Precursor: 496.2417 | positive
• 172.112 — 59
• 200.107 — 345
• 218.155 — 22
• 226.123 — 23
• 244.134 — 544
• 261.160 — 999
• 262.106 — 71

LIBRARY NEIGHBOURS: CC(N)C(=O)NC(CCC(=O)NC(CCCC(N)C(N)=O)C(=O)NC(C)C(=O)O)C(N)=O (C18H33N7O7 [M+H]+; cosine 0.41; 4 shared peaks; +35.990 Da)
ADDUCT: [M+H]+
NEUTRAL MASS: 495.2345
FORMULA: C25H32F3N3O4
PRECURSOR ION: C25H33F3N3O4+
FRAGMENTS: 262.106 C12H15F3NO2+, 261.160 C15H21N2O2+, 244.134 C15H18NO2+, 200.107 C13H14NO+, 172.112 C12H14N+
RDBE: 10
GROUPS: amide; alcohol; secondary amine; aniline nitrogen; benzene ring; trifluoromethyl
SMILES: CC(Cc1cc2c(c(C(N)=O)c1)N(CCCO)CC2)NCCOc1ccccc1OCC(F)(F)F
NAME: Silodosin
INSTRUMENT: Orbitrap ID-X
COLLISION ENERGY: 30% (normalized)
